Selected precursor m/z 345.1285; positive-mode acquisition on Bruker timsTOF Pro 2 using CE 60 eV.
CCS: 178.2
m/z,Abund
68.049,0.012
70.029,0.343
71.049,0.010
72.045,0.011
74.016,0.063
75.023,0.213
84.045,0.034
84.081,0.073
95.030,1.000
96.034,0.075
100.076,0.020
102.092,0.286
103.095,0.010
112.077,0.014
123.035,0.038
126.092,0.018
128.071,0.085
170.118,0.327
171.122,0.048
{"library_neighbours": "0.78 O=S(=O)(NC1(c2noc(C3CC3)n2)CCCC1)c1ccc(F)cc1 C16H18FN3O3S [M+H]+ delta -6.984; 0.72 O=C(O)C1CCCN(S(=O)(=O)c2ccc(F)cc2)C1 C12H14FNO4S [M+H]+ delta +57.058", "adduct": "[M+H]+", "neutral_mass": "344.1206", "candidate_formulas": "C15H21FN2O4S (+1.8 ppm), C10H25ClN6OS2 (-2.2 ppm), C12H21N6O2PS (+8.1 ppm); 81 CHNOPSFCl formulas within 10 ppm", "formula": "C15H21FN2O4S", "diagnostic_ions": "100.076 = methylene-morpholinium", "smiles": "CC1CN(C(=O)CCCNS(=O)(=O)c2ccc(F)cc2)CCO1", "name": "4-fluoro-N-{4-[(2R)-2-methylmorpholin-4-yl]-4-oxobutyl}benzene-1-sulfonamide"}
